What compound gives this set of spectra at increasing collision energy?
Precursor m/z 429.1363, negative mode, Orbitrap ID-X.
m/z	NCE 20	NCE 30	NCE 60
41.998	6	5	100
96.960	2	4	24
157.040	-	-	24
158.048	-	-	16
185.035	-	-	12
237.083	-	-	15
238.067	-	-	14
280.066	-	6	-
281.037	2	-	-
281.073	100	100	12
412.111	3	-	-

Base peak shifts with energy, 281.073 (C16H10FN2O2-) first, then 41.998 (CNO-) at the top of the ramp.
Determine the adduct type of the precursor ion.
[M-H]-
Q: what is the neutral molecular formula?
C24H19FN4O3
Enter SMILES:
NC(=O)Nc1ccc(CNC(=O)c2ccccc2-c2ncc(-c3ccc(F)cc3)o2)cc1
